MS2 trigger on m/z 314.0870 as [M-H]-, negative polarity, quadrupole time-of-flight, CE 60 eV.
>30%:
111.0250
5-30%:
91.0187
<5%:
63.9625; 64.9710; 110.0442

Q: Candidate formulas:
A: C14H18FNO4S (+0.7 ppm), C8H18ClN5O6 (-0.9 ppm), C10H17N7OS2 (+2.1 ppm), C9H13F4N5O3 (-3.7 ppm), C16H20Cl2FN (-4.5 ppm); 45 CHNOPSFCl formulas within 10 ppm
Q: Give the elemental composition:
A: C14H18FNO4S
Q: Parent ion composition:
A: C14H17FNO4S-
Q: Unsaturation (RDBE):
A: 6
Q: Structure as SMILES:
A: CC(Oc1cccc(F)c1)C(=O)NCC1CCS(=O)(=O)C1
